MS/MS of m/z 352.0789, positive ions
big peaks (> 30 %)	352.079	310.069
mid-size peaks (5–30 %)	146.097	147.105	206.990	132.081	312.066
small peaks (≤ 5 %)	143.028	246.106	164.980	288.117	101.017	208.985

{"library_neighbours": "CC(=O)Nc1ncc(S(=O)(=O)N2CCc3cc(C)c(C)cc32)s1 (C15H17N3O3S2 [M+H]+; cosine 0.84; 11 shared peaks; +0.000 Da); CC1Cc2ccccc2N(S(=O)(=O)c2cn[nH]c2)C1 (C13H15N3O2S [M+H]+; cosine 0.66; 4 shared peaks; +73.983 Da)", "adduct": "[M+H]+", "neutral_mass": "351.0711", "formula": "C15H17N3O3S2", "rdbe": "9", "smiles": "CC(=O)Nc1ncc(S(=O)(=O)N2c3ccccc3CC2(C)C)s1", "instrument": "Bruker timsTOF Pro 2", "collision_energy": "20 eV", "ccs": "179.8"}
